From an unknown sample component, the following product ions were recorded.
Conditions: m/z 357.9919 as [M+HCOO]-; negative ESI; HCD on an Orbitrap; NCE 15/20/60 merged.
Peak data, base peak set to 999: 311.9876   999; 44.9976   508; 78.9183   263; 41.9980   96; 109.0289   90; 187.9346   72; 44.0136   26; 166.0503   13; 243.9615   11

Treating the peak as [M+HCOO]- leaves a neutral of 357.9919 - 44.9982 = 312.9937 Da.
The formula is C12H12BrNO4 (-4.1 ppm, RDBE 7).
Fragment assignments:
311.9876 C12H11BrNO4-, loss of formic acid from the adduct (CH2O2)
187.9346 C5H3BrNO2-, loss of C8H10O4
109.0289 C6H5O2-, loss of C7H8BrNO4
78.9183 Br-, loss of C13H13NO6; bromide
41.9980 CNO-, loss of C12H13BrO5; cyanate
Structure: O=C(NCCC(O)c1ccco1)c1ccc(Br)o1 (C12H12BrNO4).
